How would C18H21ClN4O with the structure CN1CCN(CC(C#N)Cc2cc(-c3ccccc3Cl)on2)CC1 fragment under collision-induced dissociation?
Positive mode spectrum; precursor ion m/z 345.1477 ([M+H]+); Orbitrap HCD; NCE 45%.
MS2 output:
msms <- data.frame(mz = c(58.0651, 70.0650, 98.0838, 101.1073, 113.1073, 138.9946, 182.0840, 245.0477),
  rel_int = c(0.04, 1.00, 0.08, 0.04, 1.00, 0.04, 0.10, 0.07))
